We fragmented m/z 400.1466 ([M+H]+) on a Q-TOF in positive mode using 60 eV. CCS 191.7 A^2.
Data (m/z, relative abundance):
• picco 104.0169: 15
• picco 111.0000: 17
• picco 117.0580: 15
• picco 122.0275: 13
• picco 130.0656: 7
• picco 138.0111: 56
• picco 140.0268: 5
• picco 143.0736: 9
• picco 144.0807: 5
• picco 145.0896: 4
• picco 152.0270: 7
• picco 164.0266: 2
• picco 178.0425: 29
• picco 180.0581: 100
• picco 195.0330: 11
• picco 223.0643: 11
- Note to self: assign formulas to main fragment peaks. 180.0581 C10H11ClN+; 178.0425 C10H9ClN+; 138.0111 C7H5ClN+; 111.0000 C6H4Cl+; 104.0169 C3H6NOS+
- Loss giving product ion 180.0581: C8H16N2O3S
- Molecular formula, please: C18H26ClN3O3S
- What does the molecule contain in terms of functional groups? aniline nitrogen; urea; benzene ring; pyrrolidine; aryl chloride
- Structure, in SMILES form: O=S1(=O)CCN(C(=O)NC2CCN(c3ccc(Cl)cc3)C2)CCC1(C)C
- Compound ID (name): N-[1-(4-chlorophenyl)pyrrolidin-3-yl]-7,7-dimethyl-1,1-dioxo-1lambda6,4-thiazepane-4-carboxamide
